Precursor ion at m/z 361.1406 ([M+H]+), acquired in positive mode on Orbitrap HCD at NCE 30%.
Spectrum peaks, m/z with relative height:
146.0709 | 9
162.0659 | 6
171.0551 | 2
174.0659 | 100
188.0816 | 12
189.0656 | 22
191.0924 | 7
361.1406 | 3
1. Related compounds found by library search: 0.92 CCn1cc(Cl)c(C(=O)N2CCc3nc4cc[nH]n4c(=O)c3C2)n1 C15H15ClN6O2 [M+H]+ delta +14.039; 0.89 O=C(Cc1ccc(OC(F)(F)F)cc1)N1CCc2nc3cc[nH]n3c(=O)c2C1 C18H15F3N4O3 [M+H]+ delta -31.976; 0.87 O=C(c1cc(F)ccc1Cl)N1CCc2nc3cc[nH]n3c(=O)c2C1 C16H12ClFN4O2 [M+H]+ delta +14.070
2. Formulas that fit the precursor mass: C19H16N6O2 (-0.4 ppm), C14H17ClN10 (+2.0 ppm), C13H22Cl2N8 (-3.1 ppm), C18H20F4O3 (-4.3 ppm); 44 CHNOPSFCl formulas within 5 ppm
3. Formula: C19H16N6O2
4. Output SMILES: c1cc2nc3c(c(=O)n2[nH]1)CN(C(=O)c1cc(-c2ccccc2)n[nH]1)CC3
5. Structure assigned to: 7-[(3-phenyl-1H-pyrazol-5-yl)carbonyl]-5,6,7,8-tetrahydropyrazolo[1,5-a]pyrido[4,3-d]pyrimidin-9(1H)-one
